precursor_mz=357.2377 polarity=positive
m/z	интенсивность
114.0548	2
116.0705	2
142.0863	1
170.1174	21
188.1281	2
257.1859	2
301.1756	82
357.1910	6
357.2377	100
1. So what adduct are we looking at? [M+H]+
2. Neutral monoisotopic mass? 356.2311
3. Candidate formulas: C18H32N2O5 (-2.0 ppm), C18H35ClF2O2 (+3.0 ppm), C11H32N8O3S (-3.9 ppm); 14 CHNOPSFCl formulas within 5 ppm
4. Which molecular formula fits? C18H32N2O5
5. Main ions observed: 301.1756 C14H25N2O5+, 170.1174 C9H16NO2+
6. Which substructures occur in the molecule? ester; tertiary amine; carbamate; piperidine
7. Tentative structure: CCOC(=O)CN1CCC(OC2CC(NC(=O)OC(C)(C)C)C2)CC1
8. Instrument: Orbitrap ID-X
9. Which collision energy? 20% (normalized)
